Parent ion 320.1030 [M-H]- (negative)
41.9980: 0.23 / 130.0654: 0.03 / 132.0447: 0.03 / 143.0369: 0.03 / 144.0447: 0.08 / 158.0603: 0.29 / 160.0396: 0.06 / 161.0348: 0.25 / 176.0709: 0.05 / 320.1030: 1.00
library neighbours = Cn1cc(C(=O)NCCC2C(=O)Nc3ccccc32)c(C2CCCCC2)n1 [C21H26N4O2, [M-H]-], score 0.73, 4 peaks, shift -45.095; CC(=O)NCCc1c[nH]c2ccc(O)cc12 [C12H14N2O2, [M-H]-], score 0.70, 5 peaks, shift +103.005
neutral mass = 321.1113
formula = C18H15N3O3
fragments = 161.0348 C8H5N2O2-; 158.0603 C10H8NO-; 41.9980 CNO-
diagnostic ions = 41.9980 = cyanate
smiles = O=C(Nc1ccc(C(N)=O)cc1)c1cc(=O)n(C)c2ccccc12
instrument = Orbitrap ID-X
collision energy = merged NCE 20/45/60
